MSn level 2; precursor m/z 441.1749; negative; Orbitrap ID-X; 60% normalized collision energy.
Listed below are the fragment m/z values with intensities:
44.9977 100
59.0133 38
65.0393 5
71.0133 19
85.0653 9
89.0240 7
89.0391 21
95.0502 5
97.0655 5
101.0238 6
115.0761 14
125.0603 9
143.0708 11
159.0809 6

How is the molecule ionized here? [M+HCOO]-
What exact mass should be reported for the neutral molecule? 396.1784
Anyone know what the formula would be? C20H28O8
What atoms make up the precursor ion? C21H29O10-
Which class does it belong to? Lipids and lipid-like molecules / Fatty Acyls
Can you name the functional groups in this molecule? alcohol, glycoside, alkyne
Substance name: Lobetyolin
Report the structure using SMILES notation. C1(O)C(O)C(CO)OC(OC(C=CCCCO)C(O)C#CC#CC=CC)C1O
Where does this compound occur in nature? Platycodon grandiflorus, Codonopsis pilosula, Pratia nummularia and others
